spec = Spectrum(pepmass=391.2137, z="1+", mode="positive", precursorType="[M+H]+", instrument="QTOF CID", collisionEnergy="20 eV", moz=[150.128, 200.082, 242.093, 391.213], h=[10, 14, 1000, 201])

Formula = C23H26N4O2
Groups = amide; benzene ring; pyridine; pyrimidine
Smiles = Cc1nc(-c2cccnc2)[nH]c(=O)c1CCC(=O)N(C)c1ccc(C(C)C)cc1
